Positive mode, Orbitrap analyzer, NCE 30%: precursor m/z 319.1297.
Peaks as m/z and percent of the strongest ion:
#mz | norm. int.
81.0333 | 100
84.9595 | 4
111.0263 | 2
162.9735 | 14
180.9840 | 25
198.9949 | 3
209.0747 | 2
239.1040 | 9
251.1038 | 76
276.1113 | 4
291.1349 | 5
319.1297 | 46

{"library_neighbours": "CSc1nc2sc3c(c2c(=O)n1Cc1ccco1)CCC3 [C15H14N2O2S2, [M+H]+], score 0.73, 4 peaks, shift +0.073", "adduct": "[M+H]+", "candidate_formulas": "C11H21F3N2O3S (-0.2 ppm), C17H14N6O (-1.5 ppm), C8H20ClFN6O4 (+1.8 ppm), C15H23ClO5 (-3.1 ppm), C19H23ClS (+4.8 ppm); 27 CHNOPSFCl formulas within 5 ppm", "formula": "C17H14N6O", "fragments": "291.1349 C16H15N6+; 251.1038 C13H11N6+; 239.1040 C12H11N6+; 81.0333 C5H5O+", "neutral_losses": "CO (carbon monoxide) to 291.1349", "smiles": "c1ccc(Nc2nc(NCc3ccco3)nc3nccnc23)cc1"}
